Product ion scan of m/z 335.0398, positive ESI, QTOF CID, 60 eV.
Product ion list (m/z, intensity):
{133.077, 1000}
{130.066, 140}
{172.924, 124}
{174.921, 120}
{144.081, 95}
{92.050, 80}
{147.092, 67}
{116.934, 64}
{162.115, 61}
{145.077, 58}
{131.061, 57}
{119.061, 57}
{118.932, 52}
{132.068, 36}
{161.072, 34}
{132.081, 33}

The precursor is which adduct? [M+H]+
Exact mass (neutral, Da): 334.0317
Can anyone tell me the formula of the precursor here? C15H16BrN2O2+
Deduce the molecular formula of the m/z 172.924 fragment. C5H2BrO2+
What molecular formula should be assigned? C15H15BrN2O2
What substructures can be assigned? amide; aniline nitrogen; benzene ring; furan; aryl bromide
Please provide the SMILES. CN1CCCN(C(=O)c2occc2Br)c2ccccc21
Best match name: 1-(3-bromofuran-2-carbonyl)-5-methyl-2,3,4,5-tetrahydro-1H-1,5-benzodiazepine
